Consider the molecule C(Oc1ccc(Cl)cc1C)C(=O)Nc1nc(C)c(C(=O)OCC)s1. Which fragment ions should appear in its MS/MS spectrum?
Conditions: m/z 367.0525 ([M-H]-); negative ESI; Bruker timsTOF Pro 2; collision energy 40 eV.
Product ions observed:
141.0111=1000 "C7H6ClO-"
165.0220=74
184.0309=72 "C7H8N2O2S-"
309.0483=42 "C14H14ClN2O2S-"
